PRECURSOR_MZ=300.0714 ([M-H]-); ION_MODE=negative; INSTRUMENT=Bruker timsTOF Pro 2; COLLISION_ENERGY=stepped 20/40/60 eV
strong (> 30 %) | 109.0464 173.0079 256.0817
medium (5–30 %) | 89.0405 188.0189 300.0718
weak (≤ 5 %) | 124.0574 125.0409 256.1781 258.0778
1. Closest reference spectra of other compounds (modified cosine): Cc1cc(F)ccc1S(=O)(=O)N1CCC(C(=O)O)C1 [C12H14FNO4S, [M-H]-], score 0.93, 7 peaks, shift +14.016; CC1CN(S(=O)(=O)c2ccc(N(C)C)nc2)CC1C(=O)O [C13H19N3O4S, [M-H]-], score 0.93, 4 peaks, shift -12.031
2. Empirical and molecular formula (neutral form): C13H16FNO4S
3. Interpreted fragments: 256.0817 C12H15FNO2S-, 173.0079 C7H6FO2S-, 109.0464 C7H6F-
4. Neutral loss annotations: CO2 (carbon dioxide) to 256.0817
5. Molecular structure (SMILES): Cc1cc(F)cc(S(=O)(=O)N2CC(C)C(C(=O)O)C2)c1
